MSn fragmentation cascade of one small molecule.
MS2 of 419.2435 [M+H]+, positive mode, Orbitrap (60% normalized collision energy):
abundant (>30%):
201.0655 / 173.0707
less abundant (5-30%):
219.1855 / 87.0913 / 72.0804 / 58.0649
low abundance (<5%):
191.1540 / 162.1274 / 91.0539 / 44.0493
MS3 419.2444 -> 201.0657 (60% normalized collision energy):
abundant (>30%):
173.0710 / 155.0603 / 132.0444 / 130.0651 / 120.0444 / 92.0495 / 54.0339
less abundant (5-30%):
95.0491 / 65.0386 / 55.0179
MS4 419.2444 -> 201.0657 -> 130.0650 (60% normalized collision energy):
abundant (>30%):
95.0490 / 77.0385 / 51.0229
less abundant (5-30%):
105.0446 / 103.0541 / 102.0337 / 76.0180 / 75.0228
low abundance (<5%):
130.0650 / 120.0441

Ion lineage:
C25H31N4O2+ -(C14H22N2)-> C11H9N2O2+ -(C2HNO2)-> C9H8N+
- Predicted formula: C25H30N4O2
- Inferred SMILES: O=C(CCc1nc2ccccc2c(=O)[nH]1)N1CCCN(CCCc2ccccc2)CC1
